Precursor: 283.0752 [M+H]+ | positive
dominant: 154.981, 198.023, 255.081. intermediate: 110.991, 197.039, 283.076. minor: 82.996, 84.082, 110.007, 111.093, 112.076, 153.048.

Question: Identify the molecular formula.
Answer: C12H14N2O4S
Question: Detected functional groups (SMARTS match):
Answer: carboxylic acid; amide; lactam; piperazine; thiophene
Question: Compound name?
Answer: 5-(2,2-dimethyl-3-oxopiperazine-1-carbonyl)thiophene-2-carboxylic acid
Question: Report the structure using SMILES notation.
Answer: CC1(C)C(=O)NCCN1C(=O)c1ccc(C(=O)O)s1
Question: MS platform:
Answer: Bruker timsTOF Pro 2
Question: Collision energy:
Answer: 20/40/60 eV combined
Question: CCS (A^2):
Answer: 161.0
